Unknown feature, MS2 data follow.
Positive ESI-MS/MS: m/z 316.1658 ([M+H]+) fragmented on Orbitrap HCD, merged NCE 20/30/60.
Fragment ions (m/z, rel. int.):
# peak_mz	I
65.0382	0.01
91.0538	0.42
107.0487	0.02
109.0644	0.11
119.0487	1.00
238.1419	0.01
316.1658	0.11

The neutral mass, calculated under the [M+H]+ assumption, is 316.1658 - 1.0073 = 315.1585 Da.
Searched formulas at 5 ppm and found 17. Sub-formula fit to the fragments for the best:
C17H21N3O3 +0.7 ppm, 100%
C10H21N9OS -1.4 ppm, 100%
C14H22FN3O4 -2.9 ppm, 100%
C12H22ClN7O +3.5 ppm, 100%
Result: C17H21N3O3 (+0.7 ppm, RDBE 9). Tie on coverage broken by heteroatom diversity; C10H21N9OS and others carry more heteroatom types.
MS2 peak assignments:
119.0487 C8H7O+, loss of C9H15N3O2
109.0644 C7H9O+, loss of C10H13N3O2
91.0538 C7H7+, loss of C10H15N3O3
Substructure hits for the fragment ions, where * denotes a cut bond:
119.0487 *C(=O)c1ccccc1C
91.0538 *c1ccccc1C
Correct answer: N1(C)C(=O)N(C)C2(CCN(C(=O)c3ccccc3C)CC2)C1=O with formula C17H21N3O3
